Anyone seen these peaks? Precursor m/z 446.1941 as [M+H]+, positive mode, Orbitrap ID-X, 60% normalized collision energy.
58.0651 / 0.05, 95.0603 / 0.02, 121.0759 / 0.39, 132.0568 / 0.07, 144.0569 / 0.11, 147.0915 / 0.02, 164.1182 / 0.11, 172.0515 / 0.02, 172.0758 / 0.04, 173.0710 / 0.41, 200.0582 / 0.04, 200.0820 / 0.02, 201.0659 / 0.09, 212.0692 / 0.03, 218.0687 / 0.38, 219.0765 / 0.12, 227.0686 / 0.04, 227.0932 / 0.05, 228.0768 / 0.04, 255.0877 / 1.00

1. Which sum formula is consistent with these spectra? C23H23N7O3
2. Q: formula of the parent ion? C23H24N7O3+
3. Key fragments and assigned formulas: 255.0877 C13H11N4O2+; 173.0710 C10H9N2O+; 164.1182 C9H14N3+; 121.0759 C7H9N2+; 58.0651 C3H8N+
4. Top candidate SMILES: COc1ccc(-c2cc3c(=O)n(CC(=O)N4CCN(c5ccccn5)CC4)ncn3n2)cc1
